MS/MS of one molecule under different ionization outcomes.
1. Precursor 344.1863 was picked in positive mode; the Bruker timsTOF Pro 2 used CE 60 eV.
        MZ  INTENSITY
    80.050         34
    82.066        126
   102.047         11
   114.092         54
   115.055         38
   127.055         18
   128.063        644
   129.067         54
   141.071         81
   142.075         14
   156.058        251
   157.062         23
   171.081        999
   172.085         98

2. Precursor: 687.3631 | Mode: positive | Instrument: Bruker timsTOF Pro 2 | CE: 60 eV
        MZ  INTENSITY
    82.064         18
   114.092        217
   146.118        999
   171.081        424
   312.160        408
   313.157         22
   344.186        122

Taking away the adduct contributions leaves 343.1790 from 344.1863 as [M+H]+; 343.1779 from 687.3631 as [2M+H]+.
Formula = C20H25NO4
Fragments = from the [2M+H]+ precursor, 344.186 C20H26NO4+; 312.160 C19H22NO3+; 171.081 C12H11O+; 146.118 C7H16NO2+; 114.092 C6H12NO+
Smiles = COCC1CC(OC)CN1C(=O)Cc1cccc2ccc(OC)cc12
